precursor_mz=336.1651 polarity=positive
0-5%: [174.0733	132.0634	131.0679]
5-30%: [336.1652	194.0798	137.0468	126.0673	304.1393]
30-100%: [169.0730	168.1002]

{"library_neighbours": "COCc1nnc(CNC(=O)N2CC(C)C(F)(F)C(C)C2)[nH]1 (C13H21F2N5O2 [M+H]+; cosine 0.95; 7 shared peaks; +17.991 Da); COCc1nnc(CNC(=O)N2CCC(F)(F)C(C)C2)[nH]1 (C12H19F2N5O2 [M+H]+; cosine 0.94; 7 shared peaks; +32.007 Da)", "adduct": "[M+H]+", "candidate_formulas": "C13H20F3N5O2 (+2.7 ppm), C8H21ClF3N9 (+5.3 ppm), C18H25NO3S (+6.9 ppm), C10H21N7O6 (+7.4 ppm), C8H23F2N7O3S (+8.1 ppm); 33 CHNOPSFCl formulas within 10 ppm", "formula": "C13H20F3N5O2", "smiles": "COCc1nnc(CNC(=O)N2CCCC(C(F)(F)F)C2C)[nH]1", "instrument": "Bruker timsTOF Pro 2", "collision_energy": "20 eV", "ccs": "178.2"}
